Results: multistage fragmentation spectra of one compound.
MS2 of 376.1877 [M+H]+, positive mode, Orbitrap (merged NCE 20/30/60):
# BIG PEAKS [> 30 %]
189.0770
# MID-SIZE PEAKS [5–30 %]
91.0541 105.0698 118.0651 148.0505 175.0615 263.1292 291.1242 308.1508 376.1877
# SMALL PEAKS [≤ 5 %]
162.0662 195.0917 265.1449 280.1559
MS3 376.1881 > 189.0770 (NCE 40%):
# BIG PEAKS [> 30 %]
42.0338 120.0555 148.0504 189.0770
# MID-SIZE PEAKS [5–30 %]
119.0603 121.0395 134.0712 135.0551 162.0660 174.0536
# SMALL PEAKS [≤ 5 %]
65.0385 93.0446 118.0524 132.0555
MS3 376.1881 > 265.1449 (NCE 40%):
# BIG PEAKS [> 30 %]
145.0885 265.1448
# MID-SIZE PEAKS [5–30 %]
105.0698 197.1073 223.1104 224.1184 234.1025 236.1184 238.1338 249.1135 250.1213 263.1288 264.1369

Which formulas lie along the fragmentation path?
C20H22N7O+ -(C11H13N3)-> C9H9N4O+
Q: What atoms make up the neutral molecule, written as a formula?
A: C20H21N7O
Q: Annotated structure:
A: Cn1cc(-c2nn(C)cc2C(=O)NCc2cccc(Cn3cccn3)c2)cn1
